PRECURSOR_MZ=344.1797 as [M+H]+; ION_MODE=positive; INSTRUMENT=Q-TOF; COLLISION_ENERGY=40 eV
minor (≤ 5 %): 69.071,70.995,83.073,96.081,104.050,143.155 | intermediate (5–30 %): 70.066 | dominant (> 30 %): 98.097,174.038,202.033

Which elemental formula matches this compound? C19H25N3OS
Key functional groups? amide, tertiary amine, benzene ring, piperidine, thiazole
Elucidated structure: CCN(C(=O)Cc1csc(-c2ccccc2)n1)C1CCN(C)CC1
